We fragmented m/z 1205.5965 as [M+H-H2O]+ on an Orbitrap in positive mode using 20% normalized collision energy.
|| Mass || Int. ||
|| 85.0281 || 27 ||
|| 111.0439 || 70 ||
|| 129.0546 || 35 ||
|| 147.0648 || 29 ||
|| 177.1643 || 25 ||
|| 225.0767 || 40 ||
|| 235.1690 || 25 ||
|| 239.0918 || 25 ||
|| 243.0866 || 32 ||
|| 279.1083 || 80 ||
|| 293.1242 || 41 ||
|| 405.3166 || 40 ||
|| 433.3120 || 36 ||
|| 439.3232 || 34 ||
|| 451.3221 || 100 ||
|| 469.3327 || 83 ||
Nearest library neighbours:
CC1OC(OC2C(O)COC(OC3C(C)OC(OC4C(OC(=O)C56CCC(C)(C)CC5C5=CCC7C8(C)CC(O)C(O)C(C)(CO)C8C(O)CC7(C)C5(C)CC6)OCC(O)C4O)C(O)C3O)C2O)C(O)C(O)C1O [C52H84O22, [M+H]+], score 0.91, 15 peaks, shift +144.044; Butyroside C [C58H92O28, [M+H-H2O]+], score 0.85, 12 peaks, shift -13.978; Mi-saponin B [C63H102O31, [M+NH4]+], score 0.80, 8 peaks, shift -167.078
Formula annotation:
C58H94O27
Into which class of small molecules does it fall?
Prenol lipids / Terpene glycosides
Classify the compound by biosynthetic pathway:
Terpenoids; Triterpenoids; Oleanane triterpenoids
Assigned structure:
C1(C)(CO)C(OC2OC(CO)C(O)C(O)C2O)C(O)CC2(C)C1C(O)CC1(C)C2CC=C2C3CC(C)(C)CCC3(C(=O)OC3OCC(O)C(O)C3OC3OC(C)C(OC4OCC(O)C(OC5OC(C)C(O)C(O)C5O)C4O)C(O)C3O)CCC21C
What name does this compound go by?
Mi-saponin A
Which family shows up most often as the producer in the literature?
Sapotaceae
